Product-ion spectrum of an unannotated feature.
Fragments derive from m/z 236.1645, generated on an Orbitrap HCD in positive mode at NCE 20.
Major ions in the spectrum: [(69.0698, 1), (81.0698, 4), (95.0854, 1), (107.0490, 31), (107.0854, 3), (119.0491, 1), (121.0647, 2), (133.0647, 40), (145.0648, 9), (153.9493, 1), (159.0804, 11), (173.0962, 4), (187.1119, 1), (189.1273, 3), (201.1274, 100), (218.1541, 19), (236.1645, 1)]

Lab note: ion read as [M+H]+, so M = 236.1645 - 1.0073 = 235.1572 Da.
Exam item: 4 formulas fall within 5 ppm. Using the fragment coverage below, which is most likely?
C14H21NO2 0.0 ppm, 45%
C7H21N7S -2.9 ppm, 3%
C9H22ClN5 +3.6 ppm, 2%
m/z 133.0647 cannot arise from C7H21N7S, but from C14H21NO2 it is readily C9H9O+.
Result: C14H21NO2 explains the most MS/MS signal at 0.0 ppm, RDBE 5.
Given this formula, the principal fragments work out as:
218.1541 C14H20NO+, loss of water (H2O)
201.1274 C14H17O+, loss of H5NO
159.0804 C11H11O+, loss of C3H11NO
133.0647 C9H9O+, loss of C5H13NO
107.0490 C7H7O+, loss of C7H15NO
Parts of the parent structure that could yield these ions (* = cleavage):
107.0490 *C(*)c1ccc(O)cc1
Into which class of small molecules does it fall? Organic oxygen compounds > Organooxygen compounds > Alcohols and polyols
Match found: C14H21NO2 / OC1(C(CN)c2ccc(O)cc2)CCCCC1
